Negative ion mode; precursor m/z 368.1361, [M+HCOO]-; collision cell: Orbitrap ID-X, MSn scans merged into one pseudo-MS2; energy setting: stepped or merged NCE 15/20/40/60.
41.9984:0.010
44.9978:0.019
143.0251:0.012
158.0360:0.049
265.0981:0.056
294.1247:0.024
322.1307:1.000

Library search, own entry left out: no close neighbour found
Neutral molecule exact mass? 323.1382
Which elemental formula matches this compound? C17H17N5O2
Product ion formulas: 322.1307 C17H16N5O2-
Compound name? 2-methoxy-N-[3-(1-methyl-1H-1,2,3,4-tetrazol-5-yl)phenyl]-2-phenylacetamide
Suggested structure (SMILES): COC(C(=O)Nc1cccc(-c2nnnn2C)c1)c1ccccc1
